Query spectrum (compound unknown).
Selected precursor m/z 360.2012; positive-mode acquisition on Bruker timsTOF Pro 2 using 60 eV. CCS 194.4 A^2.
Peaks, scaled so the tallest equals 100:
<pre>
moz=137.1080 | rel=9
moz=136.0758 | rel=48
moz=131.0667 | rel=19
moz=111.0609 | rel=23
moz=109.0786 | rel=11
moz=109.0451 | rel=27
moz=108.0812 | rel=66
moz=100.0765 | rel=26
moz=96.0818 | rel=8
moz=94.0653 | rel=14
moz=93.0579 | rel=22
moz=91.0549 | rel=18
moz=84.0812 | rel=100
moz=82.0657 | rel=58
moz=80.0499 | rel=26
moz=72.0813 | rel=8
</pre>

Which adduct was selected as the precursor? [M+H]+
Formula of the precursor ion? C16H25F3N5O+
Fragmentation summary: 109.0451 C7H6F+, 108.0812 C7H10N+, 84.0812 C5H10N+, 82.0657 C5H8N+, 80.0499 C5H6N+
What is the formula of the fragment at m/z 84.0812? C5H10N+
Structurally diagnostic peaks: 84.0812 = tetrahydropyridinium (piperidine type)
What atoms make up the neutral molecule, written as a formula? C16H24F3N5O
What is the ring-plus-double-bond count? 6
Suggested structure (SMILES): Cc1c(C(=O)NC2CCCCC2C(F)(F)F)nnn1C1CCNCC1
